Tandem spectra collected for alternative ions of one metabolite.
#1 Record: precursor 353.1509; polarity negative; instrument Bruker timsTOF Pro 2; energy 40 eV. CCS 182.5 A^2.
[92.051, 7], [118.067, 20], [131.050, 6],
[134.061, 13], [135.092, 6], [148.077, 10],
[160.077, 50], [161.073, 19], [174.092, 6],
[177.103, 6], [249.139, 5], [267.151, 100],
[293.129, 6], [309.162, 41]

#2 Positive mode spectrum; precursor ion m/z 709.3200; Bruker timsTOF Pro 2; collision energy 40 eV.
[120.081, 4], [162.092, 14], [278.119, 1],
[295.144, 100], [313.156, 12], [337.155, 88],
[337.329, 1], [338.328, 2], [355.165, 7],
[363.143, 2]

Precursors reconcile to 354.1582 from 353.1509 as [M-H]-; 354.1564 from 709.3200 as [2M+H]+.
formula	C20H22N2O4
fragments	from the [2M+H]+ precursor, 355.165 C20H23N2O4+; 337.155 C20H21N2O3+; 313.156 C18H21N2O3+; 295.144 C18H19N2O2+; 162.092 C10H12NO+
smiles	CC(=O)Nc1cccc(C(C)NC(=O)CCc2ccc(C(=O)O)cc2)c1
name	4-(2-{[1-(3-acetamidophenyl)ethyl]carbamoyl}ethyl)benzoic acid
